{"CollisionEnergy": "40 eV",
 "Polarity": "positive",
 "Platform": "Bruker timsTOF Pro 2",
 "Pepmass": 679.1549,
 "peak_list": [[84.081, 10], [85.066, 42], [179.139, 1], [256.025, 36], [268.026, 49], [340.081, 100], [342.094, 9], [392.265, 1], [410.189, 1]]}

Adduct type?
[2M+H]+
What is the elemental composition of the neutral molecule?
C13H16F3NO4S
Label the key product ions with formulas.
85.066 C5H9O+, 84.081 C5H10N+
Which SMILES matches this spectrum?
COc1cc(C(F)(F)F)cc(S(=O)(=O)NC2CCCOC2)c1
